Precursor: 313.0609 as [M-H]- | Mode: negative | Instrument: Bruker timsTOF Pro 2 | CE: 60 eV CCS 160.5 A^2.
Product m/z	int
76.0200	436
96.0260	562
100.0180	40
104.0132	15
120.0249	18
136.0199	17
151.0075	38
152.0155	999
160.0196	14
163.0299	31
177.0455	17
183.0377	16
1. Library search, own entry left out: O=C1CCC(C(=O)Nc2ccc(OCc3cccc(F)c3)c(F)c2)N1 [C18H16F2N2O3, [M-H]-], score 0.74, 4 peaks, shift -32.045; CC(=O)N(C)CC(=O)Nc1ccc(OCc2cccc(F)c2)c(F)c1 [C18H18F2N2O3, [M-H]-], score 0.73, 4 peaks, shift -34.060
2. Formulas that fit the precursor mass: C10H16ClFN2O6 (+0.3 ppm), C14H10F4N2O2 (+1.1 ppm), C12H21ClFO2PS (+3.0 ppm), C9H11FN8O2S (-8.9 ppm); 73 CHNOPSFCl formulas within 10 ppm
3. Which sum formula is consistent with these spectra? C14H10F4N2O2
4. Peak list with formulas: 152.0155 C7H3FNO2-, 151.0075 C7H2FNO2-, 96.0260 C5H3FN-
5. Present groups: amide, benzene ring, pyridine, aryl fluoride
6. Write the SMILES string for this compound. O=C(Nc1ccc(F)cc1OCC(F)F)c1ccncc1F
